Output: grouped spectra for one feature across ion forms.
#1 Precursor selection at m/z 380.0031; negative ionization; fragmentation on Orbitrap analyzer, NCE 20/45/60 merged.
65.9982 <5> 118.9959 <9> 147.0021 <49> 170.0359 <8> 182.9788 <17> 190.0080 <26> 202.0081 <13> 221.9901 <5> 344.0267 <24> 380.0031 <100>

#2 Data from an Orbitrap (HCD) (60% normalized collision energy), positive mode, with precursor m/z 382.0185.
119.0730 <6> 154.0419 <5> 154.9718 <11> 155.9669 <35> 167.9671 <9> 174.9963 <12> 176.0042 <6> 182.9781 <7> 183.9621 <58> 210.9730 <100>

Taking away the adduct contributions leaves 381.0104 from 380.0031 as [M-H]-, 381.0112 from 382.0185 as [M+H]+.
{"formula": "C16H13Cl2N3O2S", "fragments": "from the [M+H]+ precursor, 210.9730 C8H4ClN2OS+; 182.9781 C7H4ClN2S+; 174.9963 C8H3N2OS+; 167.9671 C7H3ClNS+; 119.0730 C8H9N+", "smiles": "O=C(NCC(O)c1cccc(Cl)c1)c1cn[nH]c1-c1ccc(Cl)s1"}
